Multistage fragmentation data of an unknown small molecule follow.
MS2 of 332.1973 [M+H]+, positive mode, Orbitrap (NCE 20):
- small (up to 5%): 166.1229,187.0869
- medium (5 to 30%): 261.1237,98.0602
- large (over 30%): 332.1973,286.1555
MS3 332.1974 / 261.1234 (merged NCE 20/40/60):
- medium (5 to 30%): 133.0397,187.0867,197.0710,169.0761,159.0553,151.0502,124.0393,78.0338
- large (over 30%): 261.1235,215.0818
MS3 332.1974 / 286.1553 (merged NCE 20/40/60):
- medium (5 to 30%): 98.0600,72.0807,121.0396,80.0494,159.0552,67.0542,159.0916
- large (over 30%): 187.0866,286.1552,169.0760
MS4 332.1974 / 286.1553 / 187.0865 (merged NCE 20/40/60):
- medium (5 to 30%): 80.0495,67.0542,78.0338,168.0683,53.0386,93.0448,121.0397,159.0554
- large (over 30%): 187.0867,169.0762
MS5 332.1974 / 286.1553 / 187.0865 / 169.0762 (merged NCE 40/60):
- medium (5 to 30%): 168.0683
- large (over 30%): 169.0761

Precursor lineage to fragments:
C18H26N3O3+, minus C4H9N gives C14H17N2O3+
C18H26N3O3+, minus C2H6O gives C16H20N3O2+, minus C5H9NO gives C11H11N2O+, minus H2O gives C11H9N2+
formula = C18H25N3O3
smiles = C1CCN(C(=O)C2CCN(c3ncccc3C(=O)OCC)CC2)C1
